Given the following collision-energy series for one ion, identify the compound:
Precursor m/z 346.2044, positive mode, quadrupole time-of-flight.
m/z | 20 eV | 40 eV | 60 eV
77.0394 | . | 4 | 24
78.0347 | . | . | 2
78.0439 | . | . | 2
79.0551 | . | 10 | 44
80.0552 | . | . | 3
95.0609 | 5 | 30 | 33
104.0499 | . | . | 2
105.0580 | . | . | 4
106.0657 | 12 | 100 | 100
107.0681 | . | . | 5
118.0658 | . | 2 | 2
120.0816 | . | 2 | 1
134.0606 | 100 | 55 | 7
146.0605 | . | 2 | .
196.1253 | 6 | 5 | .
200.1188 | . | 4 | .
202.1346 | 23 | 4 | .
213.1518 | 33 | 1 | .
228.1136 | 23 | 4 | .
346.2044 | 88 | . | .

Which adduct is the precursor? [M+H]+
What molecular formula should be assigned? C18H24FN5O
Q: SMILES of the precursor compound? Cn1nccc1CN1CC(F)CC1CNC(=O)c1cc[nH]c1C1CC1
